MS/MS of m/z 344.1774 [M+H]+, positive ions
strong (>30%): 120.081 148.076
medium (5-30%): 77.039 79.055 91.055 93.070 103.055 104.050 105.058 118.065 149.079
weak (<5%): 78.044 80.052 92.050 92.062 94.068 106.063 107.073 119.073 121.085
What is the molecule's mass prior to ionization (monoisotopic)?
343.1696
Identify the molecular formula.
C19H22FN3O2
Label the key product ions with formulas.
148.076 C9H10NO+, 120.081 C8H10N+, 119.073 C8H9N+, 118.065 C8H8N+, 105.058 C7H7N+, 104.050 C7H6N+, 103.055 C8H7+, 91.055 C7H7+
Which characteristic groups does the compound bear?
amide, aniline nitrogen, benzene ring, morpholine, aryl fluoride
Suggested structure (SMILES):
CN(C)c1ccc(C(=O)Nc2cc(F)cc(N3CCOCC3)c2)cc1
Instrument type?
Bruker timsTOF Pro 2
Collision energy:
60 eV
CCS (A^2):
190.6
